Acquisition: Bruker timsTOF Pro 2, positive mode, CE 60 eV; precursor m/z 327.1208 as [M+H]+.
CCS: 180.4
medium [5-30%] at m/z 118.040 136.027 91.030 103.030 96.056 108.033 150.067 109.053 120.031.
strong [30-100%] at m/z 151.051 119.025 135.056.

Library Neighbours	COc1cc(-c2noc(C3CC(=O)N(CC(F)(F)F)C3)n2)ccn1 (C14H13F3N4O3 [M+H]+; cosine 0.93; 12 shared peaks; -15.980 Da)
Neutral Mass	326.1127
Formula	C15H14N6O3
Rdbe	12
Smiles	COc1cc(-c2noc(C3CC(=O)N(c4cn[nH]c4)C3)n2)ccn1
